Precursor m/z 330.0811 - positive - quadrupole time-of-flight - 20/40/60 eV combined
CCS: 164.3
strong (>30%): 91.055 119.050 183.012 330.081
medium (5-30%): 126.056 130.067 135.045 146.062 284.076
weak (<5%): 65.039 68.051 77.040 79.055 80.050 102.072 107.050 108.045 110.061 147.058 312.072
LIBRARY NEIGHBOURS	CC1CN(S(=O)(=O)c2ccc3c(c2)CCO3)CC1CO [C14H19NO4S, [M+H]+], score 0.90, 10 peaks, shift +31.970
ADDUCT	[M+H]+
NEUTRAL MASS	329.0733
CANDIDATE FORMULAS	C12H10F3N5O3 (+0.8 ppm), C14H16FNO5S (+1.5 ppm), C11H15ClF3N3O3 (-4.8 ppm), C12H22Cl2NO3P (+7.3 ppm); 71 CHNOPSFCl formulas within 10 ppm
FORMULA	C14H16FNO5S
DIAGNOSTIC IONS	91.055 = benzyl/tropylium
SMILES	O=C(O)C(F)C1CCN(S(=O)(=O)c2cccc3c2OCC3)C1
